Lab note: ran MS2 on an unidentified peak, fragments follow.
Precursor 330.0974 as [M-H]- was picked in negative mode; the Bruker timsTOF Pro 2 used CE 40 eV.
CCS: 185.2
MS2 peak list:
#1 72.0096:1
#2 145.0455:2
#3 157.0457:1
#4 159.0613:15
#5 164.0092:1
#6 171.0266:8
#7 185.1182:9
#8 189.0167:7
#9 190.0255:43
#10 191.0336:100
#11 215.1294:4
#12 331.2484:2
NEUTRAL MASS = 331.1042
PRECURSOR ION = C18H17FNO2S-
FRAGMENTS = 191.0336 C11H8FS-, 190.0255 C11H7FS-, 189.0167 C11H6FS-, 171.0266 C11H7S-
FORMULA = C18H18FNO2S
RDBE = 10
GROUPS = amide; alcohol; benzene ring; thiophene; aryl fluoride
SMILES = c1(C)sc(C(=O)NC2C=CC(CO)C2)cc1-c1ccc(F)cc1
